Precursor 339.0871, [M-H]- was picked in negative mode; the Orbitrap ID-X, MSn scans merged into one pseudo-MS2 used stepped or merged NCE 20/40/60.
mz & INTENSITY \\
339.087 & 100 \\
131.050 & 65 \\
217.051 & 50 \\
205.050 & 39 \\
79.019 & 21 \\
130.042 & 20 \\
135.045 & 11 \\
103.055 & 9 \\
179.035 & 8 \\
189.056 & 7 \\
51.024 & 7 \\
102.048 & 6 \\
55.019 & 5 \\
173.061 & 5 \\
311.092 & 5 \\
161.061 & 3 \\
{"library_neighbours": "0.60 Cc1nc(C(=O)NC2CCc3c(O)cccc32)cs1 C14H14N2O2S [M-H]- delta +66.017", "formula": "C19H16O6", "fragments": "217.051 C12H9O4-; 205.050 C11H9O4-; 135.045 C8H7O2-; 103.055 C8H7-; 79.019 C5H3O-", "np_class": "Polyketides / Chromanes", "smiles": "c1(O)c(C)c(O)c2c(=O)c(Cc3ccc4c(c3)OCO4)coc2c1C", "name": "Methylophiopogonone A"}
